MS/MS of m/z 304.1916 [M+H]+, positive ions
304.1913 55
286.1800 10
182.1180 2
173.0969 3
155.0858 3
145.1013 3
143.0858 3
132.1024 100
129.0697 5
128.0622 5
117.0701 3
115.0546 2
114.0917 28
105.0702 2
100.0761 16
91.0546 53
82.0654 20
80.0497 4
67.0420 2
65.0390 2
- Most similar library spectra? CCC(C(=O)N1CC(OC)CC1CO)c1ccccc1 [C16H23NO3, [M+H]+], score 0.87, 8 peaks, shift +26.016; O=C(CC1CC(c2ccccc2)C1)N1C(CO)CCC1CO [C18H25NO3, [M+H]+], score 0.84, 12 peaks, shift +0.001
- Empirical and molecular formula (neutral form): C18H25NO3
- Annotated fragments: 286.1800 C18H24NO2+; 132.1024 C6H14NO2+; 129.0697 C10H9+; 128.0622 C10H8+; 114.0917 C6H12NO+; 100.0761 C5H10NO+; 91.0546 C7H7+; 82.0654 C5H8N+
- Anyone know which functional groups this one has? amide, alcohol, methoxy, benzene ring, pyrrolidine
- Enter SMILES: O=C(CC1CC(c2ccccc2)C1)N1CC(OC)CC1CO
- Which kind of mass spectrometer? Bruker timsTOF Pro 2
- CE: stepped 20/40/60 eV
- CCS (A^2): 167.1
